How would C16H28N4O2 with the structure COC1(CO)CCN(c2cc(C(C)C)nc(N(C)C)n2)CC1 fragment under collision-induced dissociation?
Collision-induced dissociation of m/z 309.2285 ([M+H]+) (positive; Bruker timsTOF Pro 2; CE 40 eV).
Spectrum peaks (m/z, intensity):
(309.2289,22) = C16H29N4O2+
(277.2027,54) = C15H25N4O+
(263.1866,4) = C14H23N4O+
(262.1786,5)
(261.1715,4) = C14H21N4O+
(259.1923,4) = C15H23N4+
(247.1919,9) = C14H23N4+
(233.1762,3) = C13H21N4+
(231.1608,3) = C13H19N4+
(193.1452,100) = C10H17N4+
(164.1183,9) = C9H14N3+
(95.0608,4)
Ion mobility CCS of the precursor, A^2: 180.9
